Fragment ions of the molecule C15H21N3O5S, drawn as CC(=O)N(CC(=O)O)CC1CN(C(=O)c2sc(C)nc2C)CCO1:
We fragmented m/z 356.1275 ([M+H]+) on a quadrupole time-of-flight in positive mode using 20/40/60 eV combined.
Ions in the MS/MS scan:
strong (>30%): 112.022 140.017 314.117 356.128
medium (5-30%): 70.995 171.113 199.108 243.098
CCS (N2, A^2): 173.5
